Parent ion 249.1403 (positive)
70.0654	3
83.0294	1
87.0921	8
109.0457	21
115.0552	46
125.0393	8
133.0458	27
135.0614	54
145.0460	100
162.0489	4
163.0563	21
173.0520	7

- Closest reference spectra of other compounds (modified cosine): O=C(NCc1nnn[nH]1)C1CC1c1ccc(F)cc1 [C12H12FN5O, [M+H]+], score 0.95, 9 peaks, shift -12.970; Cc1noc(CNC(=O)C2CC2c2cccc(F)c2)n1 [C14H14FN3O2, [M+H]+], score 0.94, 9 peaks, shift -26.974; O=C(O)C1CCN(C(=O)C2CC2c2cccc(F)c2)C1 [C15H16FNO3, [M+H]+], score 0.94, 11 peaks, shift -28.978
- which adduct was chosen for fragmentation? [M+H]+
- what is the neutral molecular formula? C14H17FN2O
- Fragment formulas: 163.0563 C10H8FO+, 162.0489 C10H7FO+, 145.0460 C10H6F+, 135.0614 C9H8F+, 133.0458 C9H6F+, 109.0457 C7H6F+, 87.0921 C4H11N2+, 70.0654 C4H8N+
- Any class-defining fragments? 109.0457 = fluorobenzyl, 70.0654 = pyrrolinium (proline/pyrrolidine immonium)
- Sum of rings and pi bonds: 7
- Which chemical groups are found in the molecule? amide; primary amine; benzene ring; pyrrolidine; aryl fluoride
- Exam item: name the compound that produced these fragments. (3R)-1-[2-(3-fluorophenyl)cyclopropanecarbonyl]pyrrolidin-3-amine
- 2D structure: NC1CCN(C(=O)C2CC2c2cccc(F)c2)C1
- Instrument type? Bruker timsTOF Pro 2
- Which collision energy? 40 eV
- CCS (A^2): 159.8
